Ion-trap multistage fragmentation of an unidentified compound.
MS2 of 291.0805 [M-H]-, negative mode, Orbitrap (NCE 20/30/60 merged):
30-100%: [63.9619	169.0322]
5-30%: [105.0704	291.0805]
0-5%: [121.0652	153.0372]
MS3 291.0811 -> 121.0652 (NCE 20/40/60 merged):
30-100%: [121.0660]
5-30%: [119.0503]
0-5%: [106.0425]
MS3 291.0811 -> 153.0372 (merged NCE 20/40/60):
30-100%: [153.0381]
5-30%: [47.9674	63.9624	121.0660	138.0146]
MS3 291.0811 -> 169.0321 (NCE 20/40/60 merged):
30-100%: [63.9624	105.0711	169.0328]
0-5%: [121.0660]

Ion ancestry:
C14H15N2O3S- -(C6H6N2O2)-> C8H9OS-
C14H15N2O3S- -(C6H6N2O)-> C8H9O2S-
Formula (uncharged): C14H16N2O3S
Predicted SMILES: Cc1ccc(S(=O)(=O)Nc2nocc2C2CC2)cc1C
